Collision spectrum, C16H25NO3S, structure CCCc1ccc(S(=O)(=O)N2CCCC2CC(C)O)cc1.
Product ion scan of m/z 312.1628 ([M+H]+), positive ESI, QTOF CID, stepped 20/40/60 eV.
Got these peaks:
252.1056 / 100 <C13H18NO2S+>
91.0545 / 76 <C7H7+>
119.0859 / 49 <C9H11+>
183.0477 / 25 <C9H11O2S+>
117.0704 / 7 <C9H9+>
294.1523 / 7 <C16H24NO2S+>
254.1024 / 7
CCS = 171.0
